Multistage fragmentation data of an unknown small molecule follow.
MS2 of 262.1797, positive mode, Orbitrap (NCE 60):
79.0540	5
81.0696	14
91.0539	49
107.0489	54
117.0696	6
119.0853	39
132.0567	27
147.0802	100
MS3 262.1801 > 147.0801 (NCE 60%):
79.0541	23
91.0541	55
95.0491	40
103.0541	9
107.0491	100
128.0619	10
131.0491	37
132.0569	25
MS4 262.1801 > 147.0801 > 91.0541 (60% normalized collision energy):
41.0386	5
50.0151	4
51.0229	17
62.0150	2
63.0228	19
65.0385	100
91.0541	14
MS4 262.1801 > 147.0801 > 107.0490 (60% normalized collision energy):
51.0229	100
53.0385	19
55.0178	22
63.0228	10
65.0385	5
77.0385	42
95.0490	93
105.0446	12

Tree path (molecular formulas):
C16H24NO2+ -(C6H13NO)-> C10H11O+ -(C3H4O)-> C7H7+
C16H24NO2+ -(C6H13NO)-> C10H11O+ -(C3H4)-> C7H7O+
- Precursor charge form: [M+H]+
- Suggest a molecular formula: C16H23NO2
- Best-matching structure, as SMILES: C1CC(O)CCC1NC1CCCc2ccc(O)cc21
